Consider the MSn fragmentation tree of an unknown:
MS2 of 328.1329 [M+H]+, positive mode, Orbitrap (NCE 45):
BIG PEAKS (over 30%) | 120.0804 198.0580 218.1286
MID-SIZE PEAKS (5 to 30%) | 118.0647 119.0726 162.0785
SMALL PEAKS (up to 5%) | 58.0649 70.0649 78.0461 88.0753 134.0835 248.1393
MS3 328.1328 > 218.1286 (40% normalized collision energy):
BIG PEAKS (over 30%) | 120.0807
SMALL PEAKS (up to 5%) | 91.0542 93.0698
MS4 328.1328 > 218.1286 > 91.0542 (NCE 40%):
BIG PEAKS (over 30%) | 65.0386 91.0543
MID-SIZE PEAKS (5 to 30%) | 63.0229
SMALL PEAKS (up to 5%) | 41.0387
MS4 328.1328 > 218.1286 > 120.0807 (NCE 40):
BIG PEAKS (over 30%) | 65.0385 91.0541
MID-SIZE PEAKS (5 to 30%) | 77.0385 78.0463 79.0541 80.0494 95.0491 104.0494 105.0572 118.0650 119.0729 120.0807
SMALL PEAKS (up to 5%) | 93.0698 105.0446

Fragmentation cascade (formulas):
C14H22N3O4S+ -(C2H6O3S)-> C12H16N3O+ -(C5H9N3O)-> C7H7+
C14H22N3O4S+ -(C2H6O3S)-> C12H16N3O+ -(C4H6N2O)-> C8H10N+
Question: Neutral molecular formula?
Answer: C14H21N3O4S
Question: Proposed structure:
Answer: CN(c1cccc(CNC(=O)NC2(C)COC2)c1)S(C)(=O)=O
Question: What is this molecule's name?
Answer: 1-{[3-(N-methylmethanesulfonamido)phenyl]methyl}-3-(3-methyloxetan-3-yl)urea
